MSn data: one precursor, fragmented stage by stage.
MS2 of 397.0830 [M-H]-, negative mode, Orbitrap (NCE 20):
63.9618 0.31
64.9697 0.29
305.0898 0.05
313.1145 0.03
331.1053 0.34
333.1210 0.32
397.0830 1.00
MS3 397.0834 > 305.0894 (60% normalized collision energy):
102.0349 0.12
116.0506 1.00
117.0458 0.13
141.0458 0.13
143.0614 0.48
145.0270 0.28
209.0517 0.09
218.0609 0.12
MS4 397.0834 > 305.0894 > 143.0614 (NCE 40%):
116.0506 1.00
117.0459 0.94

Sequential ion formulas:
C18H16F3N2O3S- -(C2H4O2S)-> C16H12F3N2O- -(C7H5F3O)-> C9H7N2-
Q: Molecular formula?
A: C18H17F3N2O3S
Q: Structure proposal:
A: c1(N2CCCCS2(=O)=O)ccc(NC(=O)c2ccccc2C(F)(F)F)cc1
